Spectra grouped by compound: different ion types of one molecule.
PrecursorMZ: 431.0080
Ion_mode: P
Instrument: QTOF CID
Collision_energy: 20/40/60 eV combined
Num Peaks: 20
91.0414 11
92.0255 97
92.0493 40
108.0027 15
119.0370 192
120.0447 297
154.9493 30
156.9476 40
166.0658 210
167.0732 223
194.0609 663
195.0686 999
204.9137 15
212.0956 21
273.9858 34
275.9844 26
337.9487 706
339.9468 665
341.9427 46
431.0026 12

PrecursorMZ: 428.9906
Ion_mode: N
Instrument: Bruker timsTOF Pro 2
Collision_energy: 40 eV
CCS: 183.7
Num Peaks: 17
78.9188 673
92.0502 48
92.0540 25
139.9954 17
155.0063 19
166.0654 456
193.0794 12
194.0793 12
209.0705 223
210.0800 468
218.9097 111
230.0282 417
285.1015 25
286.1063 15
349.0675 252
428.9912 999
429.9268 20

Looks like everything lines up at 430.0007 from 431.0080 as [M+H]+, 429.9979 from 428.9906 as [M-H]- neutral.
Q: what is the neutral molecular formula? C19H15BrN2O3S. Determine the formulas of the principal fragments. from the [M+H]+ precursor, 337.9487 C13H9BrNO3S+; 195.0686 C13H9NO+; 194.0609 C13H8NO+; 166.0658 C12H8N+; 120.0447 C7H6NO+. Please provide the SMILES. O=C(Nc1ccccc1)c1ccccc1NS(=O)(=O)c1ccccc1Br.
